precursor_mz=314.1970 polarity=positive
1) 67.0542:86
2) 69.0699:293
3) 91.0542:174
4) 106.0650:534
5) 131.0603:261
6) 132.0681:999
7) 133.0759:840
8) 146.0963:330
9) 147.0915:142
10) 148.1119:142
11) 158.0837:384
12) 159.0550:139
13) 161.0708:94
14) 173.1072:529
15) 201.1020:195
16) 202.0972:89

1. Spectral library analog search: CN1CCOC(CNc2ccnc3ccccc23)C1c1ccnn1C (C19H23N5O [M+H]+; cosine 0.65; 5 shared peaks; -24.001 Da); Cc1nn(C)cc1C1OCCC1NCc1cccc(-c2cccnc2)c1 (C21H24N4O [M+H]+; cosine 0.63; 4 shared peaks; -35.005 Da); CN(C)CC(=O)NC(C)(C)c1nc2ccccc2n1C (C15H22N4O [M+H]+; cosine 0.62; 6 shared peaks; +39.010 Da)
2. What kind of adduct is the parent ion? [M+H]+
3. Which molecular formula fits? C17H23N5O
4. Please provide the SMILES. CC(C)c1ccc(-n2nnc(C(=O)NC3CCCC3)c2N)cc1
5. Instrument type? Orbitrap ID-X
6. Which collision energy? NCE 60%
